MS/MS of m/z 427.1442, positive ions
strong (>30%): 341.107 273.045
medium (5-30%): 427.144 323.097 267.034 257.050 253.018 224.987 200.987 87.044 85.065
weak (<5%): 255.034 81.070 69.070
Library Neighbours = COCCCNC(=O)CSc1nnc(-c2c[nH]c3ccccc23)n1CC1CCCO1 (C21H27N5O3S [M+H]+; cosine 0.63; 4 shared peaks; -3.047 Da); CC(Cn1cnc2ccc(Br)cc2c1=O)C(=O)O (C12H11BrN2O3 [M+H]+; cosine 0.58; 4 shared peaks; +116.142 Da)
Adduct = [M+H]+
Neutral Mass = 426.1365
Candidate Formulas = C14H27F4N2O4PS (+0.9 ppm), C22H28Cl2O4 (+1.1 ppm), C24H21F3N2S (-1.9 ppm), C16H28FN2O6PS (-4.8 ppm); 117 CHNOPSFCl formulas within 5 ppm
Formula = C22H28Cl2O4
Precursor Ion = C22H29Cl2O4+
Fragments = 341.107 C18H23Cl2O2+; 273.045 C13H15Cl2O2+; 257.050 C13H15Cl2O+
Class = Benzenoids > Indanes > Indanones
Smiles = CCCCC1(C2CCCC2)Cc2cc(OCCCC(=O)O)c(Cl)c(Cl)c2C1=O
Name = DCPIB
Instrument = Orbitrap ID-X
Collision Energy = 20% (normalized)
